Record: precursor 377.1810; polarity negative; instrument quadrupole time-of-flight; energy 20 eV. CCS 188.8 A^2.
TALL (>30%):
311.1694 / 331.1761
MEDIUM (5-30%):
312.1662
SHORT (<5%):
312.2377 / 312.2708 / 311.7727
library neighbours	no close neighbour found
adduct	[M+HCOO]-
neutral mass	332.1824
formula	C15H23F3N4O
smiles	Cc1nccn1CC(C)CNC(=O)N1CC(C)(CC(F)(F)F)C1
name	3-methyl-N-[2-methyl-3-(2-methyl-1H-imidazol-1-yl)propyl]-3-(2,2,2-trifluoroethyl)azetidine-1-carboxamide
